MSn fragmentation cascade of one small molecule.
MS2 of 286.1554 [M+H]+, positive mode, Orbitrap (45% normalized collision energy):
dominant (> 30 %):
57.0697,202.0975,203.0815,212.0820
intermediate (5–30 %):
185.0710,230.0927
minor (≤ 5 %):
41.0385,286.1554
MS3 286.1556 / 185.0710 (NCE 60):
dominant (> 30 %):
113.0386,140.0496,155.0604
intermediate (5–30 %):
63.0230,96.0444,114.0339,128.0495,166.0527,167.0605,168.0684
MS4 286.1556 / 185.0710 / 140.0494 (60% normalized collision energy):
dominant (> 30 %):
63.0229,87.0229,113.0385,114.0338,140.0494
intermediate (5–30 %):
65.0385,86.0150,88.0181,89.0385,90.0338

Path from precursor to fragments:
C16H20N3O2+, minus C5H11NO gives C11H9N2O+, minus CH3NO gives C10H6N+
Formula: C16H19N3O2
Smiles: CC(C)(C)C(=O)Nc1ccc(-c2cc(CO)ccn2)cn1
